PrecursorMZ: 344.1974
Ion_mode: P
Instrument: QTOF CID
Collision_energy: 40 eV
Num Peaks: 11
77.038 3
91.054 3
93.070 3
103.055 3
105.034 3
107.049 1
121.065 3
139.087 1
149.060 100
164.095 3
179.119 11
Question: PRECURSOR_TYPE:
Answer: [M+H]+
Question: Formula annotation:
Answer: C19H25N3O3
Question: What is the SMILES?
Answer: COc1c(C2CCCN2Cc2cccc3c2OCCO3)c(C)nn1C
Question: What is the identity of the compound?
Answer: 4-{1-[(2,3-dihydro-1,4-benzodioxin-5-yl)methyl]pyrrolidin-2-yl}-5-methoxy-1,3-dimethyl-1H-pyrazole
